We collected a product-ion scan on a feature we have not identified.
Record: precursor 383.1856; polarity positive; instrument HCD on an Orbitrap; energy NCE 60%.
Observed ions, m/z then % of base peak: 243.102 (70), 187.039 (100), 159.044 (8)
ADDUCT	[M+H]+
FORMULA	C23H26O5
SMILES	CC1(C)CC(=O)C2=C(C1)OC1=C(C(=O)CC(C)(C)C1)C2c1ccc(O)cc1O
